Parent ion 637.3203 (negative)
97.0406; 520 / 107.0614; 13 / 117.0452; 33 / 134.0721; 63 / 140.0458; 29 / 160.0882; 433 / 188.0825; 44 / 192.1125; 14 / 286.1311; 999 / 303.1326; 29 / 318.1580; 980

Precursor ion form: [2M-H]-. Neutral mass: 319.1644. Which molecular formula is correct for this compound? C15H21N5O3. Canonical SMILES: COCCn1ncc2c1C(NC(=O)c1cn(C)c(=O)[nH]1)CCC2. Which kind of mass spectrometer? Bruker timsTOF Pro 2. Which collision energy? 60 eV. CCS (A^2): 241.1.
